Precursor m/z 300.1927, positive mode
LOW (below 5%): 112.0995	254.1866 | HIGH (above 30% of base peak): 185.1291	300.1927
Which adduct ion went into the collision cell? [M+H]+
Monoisotopic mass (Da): 299.1845
From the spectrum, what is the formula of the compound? C14H25N3O4
Which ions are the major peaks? 185.1291 C9H17N2O2+
In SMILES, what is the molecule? CC(C(=O)O)N1CCN(C(C)C(=O)N2CCOCC2)CC1
So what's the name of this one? 2-{4-[1-(morpholin-4-yl)-1-oxopropan-2-yl]piperazin-1-yl}propanoic acid
Instrument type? Bruker timsTOF Pro 2
CE: 20 eV
Collision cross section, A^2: 171.9
